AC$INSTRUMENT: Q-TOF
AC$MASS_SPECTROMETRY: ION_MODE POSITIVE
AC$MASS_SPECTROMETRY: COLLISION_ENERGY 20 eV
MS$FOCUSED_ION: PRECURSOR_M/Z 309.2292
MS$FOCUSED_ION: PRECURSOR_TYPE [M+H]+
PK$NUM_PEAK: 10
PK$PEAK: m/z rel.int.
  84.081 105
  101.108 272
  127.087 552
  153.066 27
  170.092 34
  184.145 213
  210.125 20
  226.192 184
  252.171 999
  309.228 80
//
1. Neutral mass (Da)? 308.2212
2. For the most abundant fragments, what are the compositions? 252.171 C13H22N3O2+, 127.087 C6H11N2O+, 101.108 C5H13N2+
3. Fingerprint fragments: 84.081 = tetrahydropyridinium (piperidine type)
4. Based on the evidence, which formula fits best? C16H28N4O2
5. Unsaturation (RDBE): 5
6. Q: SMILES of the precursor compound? C=CCNC(=O)NC1CCN(C(=O)NC2CCCCC2)CC1
